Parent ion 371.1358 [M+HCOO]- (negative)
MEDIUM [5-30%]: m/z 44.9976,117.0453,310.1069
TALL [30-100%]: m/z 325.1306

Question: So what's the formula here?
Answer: C17H18N4O3
Question: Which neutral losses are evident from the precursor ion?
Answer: CH2O2 (formic acid from the adduct) to 325.1306
Question: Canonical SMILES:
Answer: COc1cc(-c2nnn(-c3ccccc3)c2N)cc(OC)c1OC
Question: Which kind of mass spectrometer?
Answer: Orbitrap ID-X
Question: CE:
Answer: 20% (normalized)
